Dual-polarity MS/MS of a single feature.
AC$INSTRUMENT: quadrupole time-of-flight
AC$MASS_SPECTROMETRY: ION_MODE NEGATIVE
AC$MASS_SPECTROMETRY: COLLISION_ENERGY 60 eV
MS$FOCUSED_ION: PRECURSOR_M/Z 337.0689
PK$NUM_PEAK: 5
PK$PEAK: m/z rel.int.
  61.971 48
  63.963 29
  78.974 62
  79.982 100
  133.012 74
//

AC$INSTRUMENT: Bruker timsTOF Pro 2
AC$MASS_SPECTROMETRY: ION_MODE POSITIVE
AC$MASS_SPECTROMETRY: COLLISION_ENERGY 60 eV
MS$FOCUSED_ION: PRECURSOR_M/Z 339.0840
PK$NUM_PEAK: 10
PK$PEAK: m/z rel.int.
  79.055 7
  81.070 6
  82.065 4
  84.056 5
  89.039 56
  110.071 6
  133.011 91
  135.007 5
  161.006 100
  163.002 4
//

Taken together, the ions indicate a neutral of 338.0762 from 337.0689 as [M-H]-; 338.0767 from 339.0840 as [M+H]+.
Provide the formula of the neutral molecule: C15H18N2O3S2
What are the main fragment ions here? from the [M+H]+ precursor, 161.006 C9H5OS+; 133.011 C8H5S+; 110.071 C7H10O+; 81.070 C6H9+; 79.055 C6H7+
Deduced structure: c12ccccc1sc(C(=O)N1CCC(CS(N)(=O)=O)CC1)c2
What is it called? [1-(1-benzothiophene-2-carbonyl)piperidin-4-yl]methanesulfonamide
